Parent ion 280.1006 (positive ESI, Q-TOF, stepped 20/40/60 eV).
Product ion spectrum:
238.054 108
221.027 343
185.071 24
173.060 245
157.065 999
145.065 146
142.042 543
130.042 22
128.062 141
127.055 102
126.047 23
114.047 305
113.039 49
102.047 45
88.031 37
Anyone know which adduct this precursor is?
[M+H]+
Determine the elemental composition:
C14H17NO3S
Which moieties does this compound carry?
methoxy; sulfonamide; benzene ring
What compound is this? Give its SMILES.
COc1ccc2cc(S(=O)(=O)NC(C)C)ccc2c1
